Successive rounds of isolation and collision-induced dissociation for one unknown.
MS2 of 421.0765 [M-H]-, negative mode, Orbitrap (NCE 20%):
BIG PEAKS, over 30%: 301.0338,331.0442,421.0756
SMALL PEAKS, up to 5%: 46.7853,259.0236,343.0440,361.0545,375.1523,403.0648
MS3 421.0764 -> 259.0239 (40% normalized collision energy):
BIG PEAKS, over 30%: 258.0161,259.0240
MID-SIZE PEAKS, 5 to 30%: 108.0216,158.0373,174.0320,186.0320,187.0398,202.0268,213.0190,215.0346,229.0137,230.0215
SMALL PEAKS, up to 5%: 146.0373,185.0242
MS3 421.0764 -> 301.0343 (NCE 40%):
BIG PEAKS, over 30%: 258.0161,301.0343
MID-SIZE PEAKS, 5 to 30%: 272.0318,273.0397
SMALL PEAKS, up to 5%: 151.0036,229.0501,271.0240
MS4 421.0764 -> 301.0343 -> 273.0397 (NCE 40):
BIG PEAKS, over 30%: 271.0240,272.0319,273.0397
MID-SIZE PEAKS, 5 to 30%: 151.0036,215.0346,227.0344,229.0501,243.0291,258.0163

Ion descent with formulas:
C19H17O11- -(C6H10O5)-> C13H7O6-
C19H17O11- -(C4H8O4)-> C15H9O7- -(CO)-> C14H9O6-
{"formula": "C19H18O11", "np_class": "Shikimates and Phenylpropanoids / Xanthones", "name": "Isomangiferin", "smiles": "O=c1c2cc(O)c(O)cc2oc2c(C3OC(CO)C(O)C(O)C3O)c(O)cc(O)c12", "reported_from": "Iris domestica, Mangifera indica, Hypericum sikokumontanum, Hypericum maculatum and others"}
